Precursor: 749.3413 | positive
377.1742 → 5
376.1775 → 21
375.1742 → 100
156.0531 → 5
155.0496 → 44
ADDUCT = [2M+H]+
FORMULA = C20H26N2O3S
SMILES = CC(C)S(=O)(=O)NCC1CCCN(C(=O)c2cccc3ccccc23)C1
INSTRUMENT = Bruker timsTOF Pro 2
COLLISION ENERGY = 40 eV
CCS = 263.9
